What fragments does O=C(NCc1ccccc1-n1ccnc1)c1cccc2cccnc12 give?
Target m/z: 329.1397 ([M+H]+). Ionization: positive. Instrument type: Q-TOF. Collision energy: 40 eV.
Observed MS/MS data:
157.0769 13 C10H9N2+
156.0454 100 C10H6NO+
130.0661 7 C9H8N+
128.0505 21 C9H6N+
Ion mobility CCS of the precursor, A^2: 179.2
